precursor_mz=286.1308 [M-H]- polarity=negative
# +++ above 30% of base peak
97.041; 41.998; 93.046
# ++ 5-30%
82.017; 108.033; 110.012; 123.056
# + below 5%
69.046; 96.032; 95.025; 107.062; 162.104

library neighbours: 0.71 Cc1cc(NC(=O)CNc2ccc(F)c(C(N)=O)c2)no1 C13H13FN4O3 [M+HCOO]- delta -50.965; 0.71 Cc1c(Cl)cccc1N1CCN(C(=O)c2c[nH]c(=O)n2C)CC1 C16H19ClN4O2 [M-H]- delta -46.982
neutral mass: 287.1382
formula: C14H17N5O2
fragments: 97.041 C4H5N2O-; 95.025 C4H3N2O-; 93.046 C5H5N2-; 69.046 C3H5N2-; 41.998 CNO-
diagnostic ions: 41.998 = cyanate
smiles: Cn1c(C(=O)N2CCN(c3ccncc3)CC2)c[nH]c1=O
instrument: Orbitrap ID-X
collision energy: NCE 60
